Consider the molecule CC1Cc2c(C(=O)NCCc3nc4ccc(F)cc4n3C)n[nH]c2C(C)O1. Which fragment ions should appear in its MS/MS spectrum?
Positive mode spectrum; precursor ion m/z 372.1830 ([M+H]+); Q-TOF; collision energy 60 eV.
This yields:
83.030 2
110.041 8
124.057 4
135.056 15 C7H7N2O+
136.050 5 C6H6N3O+
137.052 7 C7H6FN2+
149.052 10 C8H6FN2+
151.068 3 C8H8FN2+
162.060 6 C9H7FN2+
165.083 9 C9H10FN2+
177.083 100 C10H10FN2+
179.083 7 C9H11N2O2+
Collision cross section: 192.9
